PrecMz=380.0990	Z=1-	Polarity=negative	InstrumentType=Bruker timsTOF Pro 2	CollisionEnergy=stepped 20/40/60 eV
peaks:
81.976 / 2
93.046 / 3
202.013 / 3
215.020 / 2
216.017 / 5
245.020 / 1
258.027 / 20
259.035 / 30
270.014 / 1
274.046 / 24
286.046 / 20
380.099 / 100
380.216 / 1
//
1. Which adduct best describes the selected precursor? [M-H]-
2. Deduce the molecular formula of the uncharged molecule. C19H16FN5OS
3. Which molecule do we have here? 6-(4-fluorophenyl)-2-({1H,4H,5H,6H,7H-pyrazolo[3,4-c]pyridin-6-yl}methyl)-3H,4H-thieno[3,2-d]pyrimidin-4-one
4. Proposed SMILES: n1cc2c([nH]1)CN(Cc1nc3cc(-c4ccc(F)cc4)sc3c(=O)[nH]1)CC2
